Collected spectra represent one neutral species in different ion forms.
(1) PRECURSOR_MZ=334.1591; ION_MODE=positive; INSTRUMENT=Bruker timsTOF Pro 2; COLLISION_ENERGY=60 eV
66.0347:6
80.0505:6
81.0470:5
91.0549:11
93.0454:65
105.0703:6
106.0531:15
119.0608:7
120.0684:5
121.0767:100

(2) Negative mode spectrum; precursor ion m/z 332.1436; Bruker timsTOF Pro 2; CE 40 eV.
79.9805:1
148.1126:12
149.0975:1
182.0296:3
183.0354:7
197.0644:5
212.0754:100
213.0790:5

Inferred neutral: 333.1518 from 334.1591 as [M+H]+; 333.1509 from 332.1436 as [M-H]-
Q: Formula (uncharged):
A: C17H23N3O2S
Q: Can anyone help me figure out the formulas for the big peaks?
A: from the [M-H]- precursor, 212.0754 C10H14NO2S-, 197.0644 C10H13O2S-, 183.0354 C8H9NO2S-, 182.0296 C8H8NO2S-
Q: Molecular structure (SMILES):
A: O=S(=O)(NC(C)c1nccnc1C)c1ccc(C(C)CC)cc1
